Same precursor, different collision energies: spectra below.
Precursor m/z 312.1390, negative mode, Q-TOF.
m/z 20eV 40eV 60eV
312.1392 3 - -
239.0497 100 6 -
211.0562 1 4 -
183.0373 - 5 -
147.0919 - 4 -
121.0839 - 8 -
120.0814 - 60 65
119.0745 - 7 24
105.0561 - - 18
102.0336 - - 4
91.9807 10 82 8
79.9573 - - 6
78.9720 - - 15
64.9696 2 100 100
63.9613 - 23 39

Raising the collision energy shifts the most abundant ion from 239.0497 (C10H11N2O3S-) to 64.9696 (HO2S-).
ADDUCT	[M-H]-
FRAGMENTS	239.0497 C10H11N2O3S-, 120.0814 C8H10N-, 119.0745 C8H9N-, 91.9807 CH2NO2S-, 78.9720 HNO2S-, 64.9696 HO2S-, 63.9613 O2S-
FORMULA	C14H23N3O3S
NAME	N-(3-ethylphenyl)-2-{[methyl(propan-2-yl)sulfamoyl]amino}acetamide
SMILES	CCc1cccc(NC(=O)CNS(=O)(=O)N(C)C(C)C)c1
